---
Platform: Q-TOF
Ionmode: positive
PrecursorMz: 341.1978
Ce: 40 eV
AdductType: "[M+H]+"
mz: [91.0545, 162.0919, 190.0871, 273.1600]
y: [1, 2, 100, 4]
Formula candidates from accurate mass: C19H24N4O2 (+1.8 ppm), C9H22F2N10O2 (+2.9 ppm), C16H34ClO3P (-8.5 ppm); 37 CHNOPSFCl formulas within 10 ppm. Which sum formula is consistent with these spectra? C19H24N4O2. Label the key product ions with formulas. 273.1600 C16H21N2O2+, 190.0871 C11H12NO2+. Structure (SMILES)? O=C(c1ccc(N2CCOCC2)cc1)N1CCCC1Cn1cccn1.
